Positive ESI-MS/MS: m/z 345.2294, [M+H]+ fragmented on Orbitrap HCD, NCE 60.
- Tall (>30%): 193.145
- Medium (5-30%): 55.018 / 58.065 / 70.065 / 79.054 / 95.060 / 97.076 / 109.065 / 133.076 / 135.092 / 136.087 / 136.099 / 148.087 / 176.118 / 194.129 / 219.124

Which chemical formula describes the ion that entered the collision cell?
C19H29N4O2+
Write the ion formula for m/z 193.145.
C10H17N4+
Fragment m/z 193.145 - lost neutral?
C9H12O2
Which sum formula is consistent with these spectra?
C19H28N4O2
Determine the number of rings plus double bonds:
8
Which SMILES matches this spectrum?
n1ccc(N2CCN(C)CC2)cc1NC(=O)C1CC1C1CCOCC1
